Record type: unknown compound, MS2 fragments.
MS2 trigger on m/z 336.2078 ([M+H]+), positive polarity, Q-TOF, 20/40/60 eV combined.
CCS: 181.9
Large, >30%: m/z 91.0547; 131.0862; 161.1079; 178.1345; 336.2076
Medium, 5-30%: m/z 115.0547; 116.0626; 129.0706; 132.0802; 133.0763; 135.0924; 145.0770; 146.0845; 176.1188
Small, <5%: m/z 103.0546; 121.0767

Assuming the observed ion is [M+H]+, M is 336.2078 - 1.0073 = 335.2005 Da.
formula_candidates=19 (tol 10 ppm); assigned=C21H25N3O; error=+2.3 ppm; rdbe=11
Main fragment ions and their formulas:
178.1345 C10H16N3+, loss of C11H10O
161.1079 C10H13N2+, loss of C11H13NO
132.0802 C9H10N+, loss of C12H16N2O
131.0862 C10H11+, loss of C11H15N3O
91.0547 C7H7+, loss of C14H19N3O; benzyl/tropylium
Assign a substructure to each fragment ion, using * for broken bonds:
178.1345 *N1CCC(c2nccc(C)n2)CC1
161.1079 *CCC(CC*)c1nccc(C)n1
131.0862 *C(CC=C)c1ccccc1
91.0547 *C(*)c1ccccc1
Best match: C=CCC(C(=O)N1CCC(c2nccc(C)n2)CC1)c1ccccc1 [C21H25N3O]
FYI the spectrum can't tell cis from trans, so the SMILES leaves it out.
